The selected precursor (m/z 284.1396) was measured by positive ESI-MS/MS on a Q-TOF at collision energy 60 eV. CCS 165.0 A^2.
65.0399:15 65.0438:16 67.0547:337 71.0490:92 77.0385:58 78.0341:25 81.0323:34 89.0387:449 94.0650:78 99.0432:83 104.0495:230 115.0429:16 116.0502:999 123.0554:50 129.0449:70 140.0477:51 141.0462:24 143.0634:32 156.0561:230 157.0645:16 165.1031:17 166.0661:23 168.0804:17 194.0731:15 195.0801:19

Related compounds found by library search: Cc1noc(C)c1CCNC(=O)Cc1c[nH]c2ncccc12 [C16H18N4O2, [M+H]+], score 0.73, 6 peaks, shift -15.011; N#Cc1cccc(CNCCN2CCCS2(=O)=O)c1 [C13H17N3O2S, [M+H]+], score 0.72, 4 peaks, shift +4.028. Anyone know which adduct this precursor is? [M+H]+. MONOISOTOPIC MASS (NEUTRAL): 283.1321. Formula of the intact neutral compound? C16H17N3O2. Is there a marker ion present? 77.0385 = phenyl. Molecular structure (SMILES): C1(c2nc(-c3ccc4[nH]ccc4c3)no2)CC(OCC)C1.
